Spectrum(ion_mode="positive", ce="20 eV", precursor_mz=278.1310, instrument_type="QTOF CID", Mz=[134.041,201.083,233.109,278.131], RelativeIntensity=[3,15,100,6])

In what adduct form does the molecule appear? [M+H]+
Possible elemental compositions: C11H17F2N3O3 (-0.3 ppm), C9H19F4N3S (+0.5 ppm), C7H16FN9S (+1.4 ppm), C14H16FN3O2 (+3.9 ppm), C14H19N3OS (-4.2 ppm); 18 CHNOPSFCl formulas within 10 ppm
From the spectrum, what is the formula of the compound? C14H16FN3O2
Identify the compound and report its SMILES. COC1CC(C(N)=O)N(Cc2ccc(C#N)cc2F)C1
